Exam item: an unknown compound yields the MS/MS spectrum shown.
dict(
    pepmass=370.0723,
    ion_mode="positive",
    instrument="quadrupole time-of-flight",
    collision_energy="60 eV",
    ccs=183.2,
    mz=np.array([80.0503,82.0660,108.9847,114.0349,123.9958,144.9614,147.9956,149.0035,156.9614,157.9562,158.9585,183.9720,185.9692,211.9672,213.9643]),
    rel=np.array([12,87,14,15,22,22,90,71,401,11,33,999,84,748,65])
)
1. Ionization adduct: [M+H]+
2. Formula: C16H17Cl2N3O3
3. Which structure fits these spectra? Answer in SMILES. c1(-c2noc(C)c2C(=O)NCC2CNCC2O)c(Cl)cccc1Cl
